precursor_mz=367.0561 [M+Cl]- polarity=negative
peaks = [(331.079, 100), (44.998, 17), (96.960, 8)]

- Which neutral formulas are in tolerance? C13H20N2O4S2 (+0.8 ppm), C10H21FN2O5S2 (-2.7 ppm), C13H15ClF2N4O2 (+4.6 ppm), C14H8N10O (-4.7 ppm); 43 CHNOPSFCl formulas within 5 ppm
- Which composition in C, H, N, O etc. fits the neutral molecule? C13H20N2O4S2
- Label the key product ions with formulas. 331.079 C13H19N2O4S2-; 96.960 HO4S-
- Which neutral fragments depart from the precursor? ClH (hydrogen chloride) to 331.079
- Structure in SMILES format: Cc1cc(S(N)(=O)=O)sc1C(=O)N(C)CC1CCCOC1
- Which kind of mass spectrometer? Orbitrap ID-X
- CE: NCE 20
